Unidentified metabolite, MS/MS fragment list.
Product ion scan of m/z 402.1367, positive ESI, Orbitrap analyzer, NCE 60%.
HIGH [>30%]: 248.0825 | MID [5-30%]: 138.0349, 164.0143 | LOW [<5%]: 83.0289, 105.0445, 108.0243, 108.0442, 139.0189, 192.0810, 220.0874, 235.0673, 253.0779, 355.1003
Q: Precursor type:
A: [M+H]+
Q: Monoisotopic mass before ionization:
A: 401.1288
Q: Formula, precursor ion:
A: C22H17FN5O2+
Q: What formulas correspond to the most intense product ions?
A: 164.0143 C8H3FNO2+; 138.0349 C7H5FNO+
Q: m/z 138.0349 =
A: C7H5FNO+
Q: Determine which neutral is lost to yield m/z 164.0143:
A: C14H14N4
Q: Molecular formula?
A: C22H16FN5O2
Q: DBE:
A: 17
Q: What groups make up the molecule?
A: amide; benzene ring; pyridine; pyrazole; aryl fluoride
Q: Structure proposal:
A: O=C(Nc1ccc(F)c(C(N)=O)c1)c1cn(-c2ccccc2)nc1-c1ccncc1
